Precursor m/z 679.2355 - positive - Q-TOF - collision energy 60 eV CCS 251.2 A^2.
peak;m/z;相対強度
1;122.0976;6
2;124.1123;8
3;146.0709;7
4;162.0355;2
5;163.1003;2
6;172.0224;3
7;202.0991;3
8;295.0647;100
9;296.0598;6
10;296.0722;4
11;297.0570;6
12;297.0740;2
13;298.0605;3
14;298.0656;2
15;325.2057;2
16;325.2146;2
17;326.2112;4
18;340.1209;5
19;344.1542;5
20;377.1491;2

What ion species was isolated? [2M+H]+
So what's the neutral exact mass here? 339.1154
Proposed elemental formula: C17H17N5OS
MS2 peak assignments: 295.0647 C15H11N4OS+; 122.0976 C8H12N+
Suggested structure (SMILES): CN(C)Cc1cccc(NC(=O)c2csc(-c3cnccn3)n2)c1
